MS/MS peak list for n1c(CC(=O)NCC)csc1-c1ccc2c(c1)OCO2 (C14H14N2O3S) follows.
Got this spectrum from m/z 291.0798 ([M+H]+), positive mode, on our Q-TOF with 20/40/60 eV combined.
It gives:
strong (>30%): 218.0275 [C11H8NO2S+] 291.0806 [C14H15N2O3S+] 148.0403
medium (5-30%): 246.0232 [C12H8NO3S+] 273.0697 [C14H13N2O2S+] 245.0385 [C12H9N2O2S+]
weak (<5%): 70.9967 188.0171 [C10H6NOS+] 133.0116 160.0223 [C9H6NS+]
CCS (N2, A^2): 165.5
